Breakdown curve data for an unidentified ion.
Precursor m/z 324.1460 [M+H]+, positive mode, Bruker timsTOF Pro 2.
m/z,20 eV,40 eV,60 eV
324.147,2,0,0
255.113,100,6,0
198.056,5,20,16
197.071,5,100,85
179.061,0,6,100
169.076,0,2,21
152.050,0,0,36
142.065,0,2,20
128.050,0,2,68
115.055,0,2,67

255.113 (C15H15N2O2+) rules the low-energy spectrum, and 179.061 (C12H7N2+) rules the high-energy one.
formula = C17H17N5O2
smiles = [nH]1c(-c2ccccc2)ccc(C(=O)NC(C)Cn2cncn2)c1=O
